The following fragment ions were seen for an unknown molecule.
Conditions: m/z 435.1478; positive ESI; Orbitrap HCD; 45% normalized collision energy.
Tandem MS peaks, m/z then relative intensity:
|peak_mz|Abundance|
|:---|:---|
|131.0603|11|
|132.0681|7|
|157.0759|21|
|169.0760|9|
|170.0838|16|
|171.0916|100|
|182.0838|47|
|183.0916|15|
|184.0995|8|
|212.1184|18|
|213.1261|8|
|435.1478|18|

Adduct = [M+H]+
Neutral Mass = 434.1413
Precursor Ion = C23H23N4O3S+
Fragments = 212.1184 C13H14N3+, 183.0916 C12H11N2+, 171.0916 C11H11N2+, 169.0760 C11H9N2+, 157.0759 C10H9N2+, 131.0603 C8H7N2+
Formula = C23H22N4O3S
Rdbe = 15
Groups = sulfonamide; benzene ring; pyridine; piperidine
Smiles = Cc1nc(-c2ccc(S(=O)(=O)N3CCC(c4ccc5cccnc5n4)CC3)cc2)co1
